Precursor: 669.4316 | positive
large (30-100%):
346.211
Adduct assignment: [2M+Na]+
What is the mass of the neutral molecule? 323.2209
Anyone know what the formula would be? C17H29N3O3
Q: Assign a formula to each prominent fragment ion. 346.211 C17H29N3NaO3+
Instrument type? Bruker timsTOF Pro 2
Collision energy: 40 eV
CCS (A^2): 261.4
